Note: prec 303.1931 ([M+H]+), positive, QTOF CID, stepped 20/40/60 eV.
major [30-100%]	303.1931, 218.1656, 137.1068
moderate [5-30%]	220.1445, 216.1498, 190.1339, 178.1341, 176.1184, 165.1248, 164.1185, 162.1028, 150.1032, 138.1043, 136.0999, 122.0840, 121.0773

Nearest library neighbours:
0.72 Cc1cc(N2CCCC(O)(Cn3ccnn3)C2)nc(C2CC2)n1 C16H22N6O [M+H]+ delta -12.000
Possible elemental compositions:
C15H22N6O (+1.0 ppm), C14H26F4O2 (-3.5 ppm), C17H28F2S (-7.1 ppm), C15H27FN2OS (+10.0 ppm); 16 CHNOPSFCl formulas within 10 ppm
Identify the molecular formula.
C15H22N6O
The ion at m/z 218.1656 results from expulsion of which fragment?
C2H3N3O
Elucidated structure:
Cc1nc(C)c(C)c(N2CCCC(O)(Cn3ccnn3)C2)n1
Substance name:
3-[(1H-1,2,3-triazol-1-yl)methyl]-1-(2,5,6-trimethylpyrimidin-4-yl)piperidin-3-ol
